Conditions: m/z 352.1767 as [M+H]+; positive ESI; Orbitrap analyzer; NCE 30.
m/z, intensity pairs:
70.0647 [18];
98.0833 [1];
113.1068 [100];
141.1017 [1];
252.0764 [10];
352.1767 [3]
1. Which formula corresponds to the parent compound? C19H21N5O2
2. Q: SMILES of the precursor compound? CN1CCN(CC(=O)N2c3ccccc3C(=O)Nc3cccnc32)CC1
3. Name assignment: pirenzepine
